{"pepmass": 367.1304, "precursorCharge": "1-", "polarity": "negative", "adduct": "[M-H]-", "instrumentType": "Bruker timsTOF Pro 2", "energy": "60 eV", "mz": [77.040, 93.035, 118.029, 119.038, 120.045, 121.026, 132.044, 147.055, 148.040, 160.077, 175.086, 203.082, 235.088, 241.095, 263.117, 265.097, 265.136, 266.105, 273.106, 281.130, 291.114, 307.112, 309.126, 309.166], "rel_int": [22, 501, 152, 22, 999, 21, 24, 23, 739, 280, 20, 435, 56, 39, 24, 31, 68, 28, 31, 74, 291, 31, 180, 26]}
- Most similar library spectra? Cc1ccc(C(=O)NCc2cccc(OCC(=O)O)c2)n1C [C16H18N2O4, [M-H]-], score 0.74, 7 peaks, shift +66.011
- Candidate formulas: C14H25ClF4O4 (-0.2 ppm), C20H20N2O5 (+1.2 ppm), C14H26Cl2N4O3 (-1.4 ppm); 105 CHNOPSFCl formulas within 10 ppm
- What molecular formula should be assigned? C20H20N2O5
- Annotated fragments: 148.040 C8H6NO2-; 120.045 C7H6NO-; 93.035 C6H5O-
- What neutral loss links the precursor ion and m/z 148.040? C12H13NO3
- Note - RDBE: 12
- Identify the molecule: 2-[3-({[4-(2-oxopyrrolidin-1-yl)phenyl]formamido}methyl)phenoxy]acetic acid
- Which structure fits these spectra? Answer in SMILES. C1CCN(c2ccc(C(=O)NCc3cccc(OCC(=O)O)c3)cc2)C1=O
